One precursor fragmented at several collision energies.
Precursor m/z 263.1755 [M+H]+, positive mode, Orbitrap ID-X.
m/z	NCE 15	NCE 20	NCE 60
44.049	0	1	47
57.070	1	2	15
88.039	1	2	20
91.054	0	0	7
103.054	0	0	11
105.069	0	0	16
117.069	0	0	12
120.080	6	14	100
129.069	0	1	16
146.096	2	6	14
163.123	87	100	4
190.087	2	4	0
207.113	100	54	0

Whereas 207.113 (C11H15N2O2+) is the most intense fragment under gentle conditions, 120.080 (C8H10N+) prevails under harsh ones.
fragments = 207.113 C11H15N2O2+; 163.123 C10H15N2+; 146.096 C10H12N+; 129.069 C10H9+; 120.080 C8H10N+; 117.069 C9H9+; 105.069 C8H9+; 103.054 C8H7+
formula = C15H22N2O2
smiles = CC(C)(C)OC(=O)N1CCNCC1c1ccccc1
name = tert-Butyl 2-phenylpiperazine-1-carboxylate
